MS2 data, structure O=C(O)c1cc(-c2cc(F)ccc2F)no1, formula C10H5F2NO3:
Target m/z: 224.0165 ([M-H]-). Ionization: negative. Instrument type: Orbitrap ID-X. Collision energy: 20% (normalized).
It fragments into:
41.0028; 1.00
41.9981; 0.04
65.9980; 0.03 "C3NO-"
118.0094; 0.03
138.0155; 0.59
160.0197; 0.06 "C9H3FNO-"
180.0261; 0.03 "C9H4F2NO-"
224.0157; 0.11 "C10H4F2NO3-"
